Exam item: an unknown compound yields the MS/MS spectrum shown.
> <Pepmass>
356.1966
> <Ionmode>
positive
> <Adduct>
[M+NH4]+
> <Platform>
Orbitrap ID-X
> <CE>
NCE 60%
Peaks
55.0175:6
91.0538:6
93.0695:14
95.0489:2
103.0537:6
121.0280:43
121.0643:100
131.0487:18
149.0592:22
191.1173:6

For [M+NH4]+ the neutral molecule weighs 356.1966 - 18.0338 = 338.1628.
At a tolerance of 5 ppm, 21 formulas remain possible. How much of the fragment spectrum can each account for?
C20H22N2O3 -0.8 ppm, 100%
C15H23ClN6O +1.7 ppm, 100%
C14H23N6O2P +2.3 ppm, 100%
Candidate C20H22N2O3 preferred (-0.8 ppm, RDBE 11); candidates such as C15H23ClN6O achieve the same coverage only with more heteroatom kinds.
Fragments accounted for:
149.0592 C9H9O2+, loss of C11H17N3O
131.0487 C9H7O+, loss of C11H19N3O2
121.0643 C8H9O+, loss of C12H17N3O2
121.0280 C7H5O2+, loss of C13H21N3O
93.0695 C7H9+, loss of C13H17N3O3
Assign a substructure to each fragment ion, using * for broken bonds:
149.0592 *C(=O)c1ccccc1OCC
121.0643 *c1ccccc1OCC
121.0280 *Oc1ccccc1C(*)=O
93.0695 *c1ccc(C)c(*)c1
Spectrum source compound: c1cccc(C(=O)Nc2ccc(C)c(N3CCCC3=O)c2)c1OCC, C20H22N2O3.
